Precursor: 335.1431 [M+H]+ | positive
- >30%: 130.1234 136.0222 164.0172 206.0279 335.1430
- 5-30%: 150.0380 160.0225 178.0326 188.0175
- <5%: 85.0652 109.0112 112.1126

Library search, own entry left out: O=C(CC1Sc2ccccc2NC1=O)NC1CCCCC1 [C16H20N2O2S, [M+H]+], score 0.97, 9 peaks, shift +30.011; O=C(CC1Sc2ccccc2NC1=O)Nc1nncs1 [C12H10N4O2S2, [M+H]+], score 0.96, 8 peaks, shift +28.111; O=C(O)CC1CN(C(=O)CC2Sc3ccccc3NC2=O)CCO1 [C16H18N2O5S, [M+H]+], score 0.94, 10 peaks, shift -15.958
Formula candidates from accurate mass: C7H18ClF3N10 (+0.5 ppm), C9H24ClFN6O2S (+1.3 ppm), C17H22N2O3S (+2.1 ppm), C17H25ClF2S (+7.4 ppm); 63 CHNOPSFCl formulas within 10 ppm
Anyone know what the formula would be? C17H22N2O3S
Give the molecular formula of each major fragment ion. 164.0172 C8H6NOS+, 136.0222 C7H6NS+, 130.1234 C7H16NO+
Resolved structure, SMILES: CCN(CC1CCCO1)C(=O)CC1Sc2ccccc2NC1=O
Common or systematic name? N-ethyl-2-(3-oxo-3,4-dihydro-2H-1,4-benzothiazin-2-yl)-N-[(oxolan-2-yl)methyl]acetamide
Instrument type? Bruker timsTOF Pro 2
Which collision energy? 20/40/60 eV combined
Collision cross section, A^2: 174.4
